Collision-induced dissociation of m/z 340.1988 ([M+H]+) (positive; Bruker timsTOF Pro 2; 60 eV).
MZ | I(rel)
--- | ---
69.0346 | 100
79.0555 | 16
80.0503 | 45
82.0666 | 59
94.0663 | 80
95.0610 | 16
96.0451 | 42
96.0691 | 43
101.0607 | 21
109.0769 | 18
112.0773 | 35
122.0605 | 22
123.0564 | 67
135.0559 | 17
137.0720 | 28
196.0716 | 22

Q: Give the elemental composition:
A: C15H25N5O4
Q: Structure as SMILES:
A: CCNC(=O)C(NC(=O)c1cn(C2COCC2OC)nn1)C(C)C
